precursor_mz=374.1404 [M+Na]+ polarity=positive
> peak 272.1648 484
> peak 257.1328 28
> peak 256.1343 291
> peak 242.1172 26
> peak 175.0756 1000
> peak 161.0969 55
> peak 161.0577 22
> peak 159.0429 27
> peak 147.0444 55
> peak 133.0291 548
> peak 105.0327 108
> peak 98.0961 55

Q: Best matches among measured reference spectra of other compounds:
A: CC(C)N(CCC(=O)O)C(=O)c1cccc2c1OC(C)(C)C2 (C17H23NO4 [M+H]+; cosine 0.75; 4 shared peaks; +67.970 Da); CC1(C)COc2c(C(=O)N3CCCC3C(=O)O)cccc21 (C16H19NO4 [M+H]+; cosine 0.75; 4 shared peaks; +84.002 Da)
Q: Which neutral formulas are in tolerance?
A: C18H23ClFN3O (-0.5 ppm), C18H25NO4S (+2.1 ppm), C14H24F2N3O3P (-3.3 ppm), C16H22FN5OS (-4.9 ppm); 53 CHNOPSFCl formulas within 10 ppm
Q: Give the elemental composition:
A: C18H25NO4S
Q: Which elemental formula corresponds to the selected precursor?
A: C18H25NNaO4S+
Q: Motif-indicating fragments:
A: 105.0327 = benzoyl
Q: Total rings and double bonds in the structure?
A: 7
Q: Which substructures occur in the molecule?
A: amide; sulfone; benzene ring; piperidine
Q: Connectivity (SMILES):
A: CC1(C)COc2c(C(=O)N3CCCCC3CS(C)(=O)=O)cccc21
Q: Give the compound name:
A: 1-(3,3-dimethyl-2,3-dihydro-1-benzofuran-7-carbonyl)-2-(methanesulfonylmethyl)piperidine
Q: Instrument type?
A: Bruker timsTOF Pro 2
Q: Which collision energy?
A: 60 eV
Q: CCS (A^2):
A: 183.4
